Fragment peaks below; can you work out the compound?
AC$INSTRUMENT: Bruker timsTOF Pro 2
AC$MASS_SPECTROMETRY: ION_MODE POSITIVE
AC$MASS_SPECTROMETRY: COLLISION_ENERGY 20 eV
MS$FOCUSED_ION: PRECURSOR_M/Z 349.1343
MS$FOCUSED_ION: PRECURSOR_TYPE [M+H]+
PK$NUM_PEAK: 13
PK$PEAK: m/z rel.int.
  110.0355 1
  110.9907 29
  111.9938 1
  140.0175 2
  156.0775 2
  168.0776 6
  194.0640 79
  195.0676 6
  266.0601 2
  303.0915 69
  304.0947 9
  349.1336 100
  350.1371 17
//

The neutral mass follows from [M+H]+ as 349.1343 - 1.0073 = 348.1270 Da.
Accurate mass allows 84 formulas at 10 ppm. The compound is C16H20N4O3S (+4.1 ppm, 9 rings plus double bonds).
What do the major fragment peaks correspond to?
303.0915 C14H15N4O2S+, loss of ethanol (C2H6O)
194.0640 C10H12NOS+, loss of C6H9N3O2
168.0776 C7H10N3O2+, loss of C9H11NOS
110.9907 C5H3OS+, loss of C11H18N4O2
Identified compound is ethyl 3-imino-2-[1-(thiophene-3-carbonyl)piperidin-4-yl]-2,3-dihydro-1H-pyrazole-4-carboxylate; C16H20N4O3S; C1CN(C(=O)c2ccsc2)CCC1n1[nH]cc(C(=O)OCC)c1=N
